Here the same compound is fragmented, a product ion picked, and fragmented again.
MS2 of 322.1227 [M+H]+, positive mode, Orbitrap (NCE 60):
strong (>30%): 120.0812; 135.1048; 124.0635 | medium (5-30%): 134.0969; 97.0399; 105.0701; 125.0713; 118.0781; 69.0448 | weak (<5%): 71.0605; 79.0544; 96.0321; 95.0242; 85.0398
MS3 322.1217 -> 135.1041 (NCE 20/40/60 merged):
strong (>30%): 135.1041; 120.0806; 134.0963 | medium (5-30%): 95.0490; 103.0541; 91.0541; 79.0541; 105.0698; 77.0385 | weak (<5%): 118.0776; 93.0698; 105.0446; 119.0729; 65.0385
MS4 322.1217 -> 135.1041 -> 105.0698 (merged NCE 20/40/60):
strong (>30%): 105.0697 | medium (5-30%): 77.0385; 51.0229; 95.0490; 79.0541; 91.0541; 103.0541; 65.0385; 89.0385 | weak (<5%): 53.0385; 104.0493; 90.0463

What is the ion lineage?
C15H20N3O3S+ -(C6H7N2O3S)-> C9H13N+ -(CH4N)-> C8H9+
1. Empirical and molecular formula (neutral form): C15H19N3O3S
2. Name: N-(2,3-dimethylphenyl)-N-methyl-5H,6H,7H-pyrazolo[3,2-b][1,3]oxazine-3-sulfonamide
3. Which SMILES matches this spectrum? Cc1cccc(N(C)S(=O)(=O)c2cnn3c2OCCC3)c1C
